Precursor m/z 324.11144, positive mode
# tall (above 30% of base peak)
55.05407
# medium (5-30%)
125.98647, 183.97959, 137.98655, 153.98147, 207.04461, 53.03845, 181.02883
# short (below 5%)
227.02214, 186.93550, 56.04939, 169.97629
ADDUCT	[M+H]+
FORMULA	C15H18ClN3O3
PRECURSOR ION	C15H19ClN3O3+
FRAGMENTS	183.97959 C7H3ClNO3+, 137.98655 C7H3ClO+, 55.05407 C4H7+
SMILES	c1cc([N+](=O)[O-])cc(Cl)c1C(=O)N1CCN(CC2CC2)CC1
INSTRUMENT	Orbitrap ID-X
COLLISION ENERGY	NCE 60
